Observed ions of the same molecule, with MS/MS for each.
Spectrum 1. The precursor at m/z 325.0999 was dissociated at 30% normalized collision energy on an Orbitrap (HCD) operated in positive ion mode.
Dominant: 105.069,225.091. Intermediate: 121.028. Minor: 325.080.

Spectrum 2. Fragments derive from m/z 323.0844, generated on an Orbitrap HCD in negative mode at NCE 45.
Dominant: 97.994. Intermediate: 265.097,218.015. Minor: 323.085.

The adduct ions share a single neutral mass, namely 324.0926 from 325.0999 as [M+H]+; 324.0917 from 323.0844 as [M-H]-.
Question: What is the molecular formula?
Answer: C18H16N2O2S
Question: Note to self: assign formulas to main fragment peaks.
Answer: from the [M-H]- precursor, 218.015 C10H6N2O2S-; 97.994 C3H2N2S-
Question: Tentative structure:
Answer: O=C(Nc1nccs1)c1ccc(OCCc2ccccc2)cc1
